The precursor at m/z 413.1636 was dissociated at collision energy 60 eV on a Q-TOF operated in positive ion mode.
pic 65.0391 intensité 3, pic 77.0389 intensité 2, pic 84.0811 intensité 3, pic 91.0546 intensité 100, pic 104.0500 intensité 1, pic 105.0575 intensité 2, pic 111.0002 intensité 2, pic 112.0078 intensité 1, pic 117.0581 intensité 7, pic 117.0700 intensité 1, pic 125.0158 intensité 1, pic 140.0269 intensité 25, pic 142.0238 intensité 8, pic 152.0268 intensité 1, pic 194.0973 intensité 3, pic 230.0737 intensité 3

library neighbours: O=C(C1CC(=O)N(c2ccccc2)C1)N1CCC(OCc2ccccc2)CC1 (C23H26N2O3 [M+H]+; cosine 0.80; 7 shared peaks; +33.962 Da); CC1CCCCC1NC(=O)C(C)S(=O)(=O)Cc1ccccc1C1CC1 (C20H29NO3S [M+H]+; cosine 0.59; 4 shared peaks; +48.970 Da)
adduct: [M+H]+
formula: C23H25ClN2O3
fragments: 140.0269 C7H7ClN+; 117.0581 C8H7N+; 91.0546 C7H7+
diagnostic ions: 91.0546 = benzyl/tropylium, 84.0811 = tetrahydropyridinium (piperidine type)
smiles: O=C(C1CC(=O)N(c2cccc(Cl)c2)C1)N1CCC(OCc2ccccc2)CC1
